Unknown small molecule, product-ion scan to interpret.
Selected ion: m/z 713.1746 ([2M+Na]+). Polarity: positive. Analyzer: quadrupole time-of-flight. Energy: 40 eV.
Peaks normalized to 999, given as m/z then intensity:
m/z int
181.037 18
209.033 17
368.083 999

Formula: C17H13F2N3O3
Smiles: O=C(Cc1n[nH]c(=O)c2ccccc12)Nc1ccccc1OC(F)F
